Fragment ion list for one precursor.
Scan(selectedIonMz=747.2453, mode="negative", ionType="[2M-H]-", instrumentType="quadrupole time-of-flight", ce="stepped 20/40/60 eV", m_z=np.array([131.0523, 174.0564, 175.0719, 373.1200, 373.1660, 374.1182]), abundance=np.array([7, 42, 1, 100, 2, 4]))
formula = C22H18N2O4
smiles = O=C(NCc1ccc(NC(=O)c2ccco2)cc1)C1=Cc2ccccc2OC1
